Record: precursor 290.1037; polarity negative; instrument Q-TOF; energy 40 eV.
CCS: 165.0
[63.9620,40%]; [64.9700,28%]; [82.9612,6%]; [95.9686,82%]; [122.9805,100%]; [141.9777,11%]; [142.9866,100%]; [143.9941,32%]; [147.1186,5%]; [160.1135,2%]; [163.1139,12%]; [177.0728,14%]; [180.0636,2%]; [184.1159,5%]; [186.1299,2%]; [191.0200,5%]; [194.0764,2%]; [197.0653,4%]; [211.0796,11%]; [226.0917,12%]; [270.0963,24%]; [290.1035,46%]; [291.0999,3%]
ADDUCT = [M-H]-
NEUTRAL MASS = 291.1105
FORMULA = C13H19F2NO2S
NEUTRAL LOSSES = FH (hydrogen fluoride) to 270.0963
SMILES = Cc1c(C)c(C)c(S(=O)(=O)NCC(F)F)c(C)c1C
NAME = N-(2,2-difluoroethyl)-2,3,4,5,6-pentamethylbenzene-1-sulfonamide
